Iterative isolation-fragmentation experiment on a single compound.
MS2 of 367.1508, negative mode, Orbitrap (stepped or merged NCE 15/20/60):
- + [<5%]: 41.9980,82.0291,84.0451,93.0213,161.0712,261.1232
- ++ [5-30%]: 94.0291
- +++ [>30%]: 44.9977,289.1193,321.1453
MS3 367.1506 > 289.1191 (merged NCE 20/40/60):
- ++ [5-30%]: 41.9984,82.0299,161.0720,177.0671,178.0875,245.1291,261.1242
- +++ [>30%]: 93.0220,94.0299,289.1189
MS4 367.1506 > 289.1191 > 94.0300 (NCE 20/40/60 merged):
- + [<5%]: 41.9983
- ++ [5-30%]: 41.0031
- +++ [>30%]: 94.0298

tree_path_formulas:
C17H23N2O7- -(C2H6O3)-> C15H17N2O4- -(C10H13NO3)-> C5H4NO-
Ionization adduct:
[M+HCOO]-
Formula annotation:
C16H22N2O5
Give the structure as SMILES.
COC(=O)CCCNC(=O)c1ccnc(OC2CCOCC2)c1
